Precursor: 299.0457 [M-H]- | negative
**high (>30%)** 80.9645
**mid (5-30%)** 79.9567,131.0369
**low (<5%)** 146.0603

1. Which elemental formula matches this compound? C10H12N4O5S
2. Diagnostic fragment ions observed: 79.9567 = SO3 radical anion
3. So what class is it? Indoles and derivatives
4. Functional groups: phenol; aniline nitrogen; sulfonic acid; urea; benzene ring
5. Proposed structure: CN1c2cc(O)c(N=NC(N)=O)cc2CC1S(=O)(=O)O
6. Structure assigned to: Carbazochrome sulfonic acid
7. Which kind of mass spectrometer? Orbitrap ID-X
8. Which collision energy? 60% (normalized)
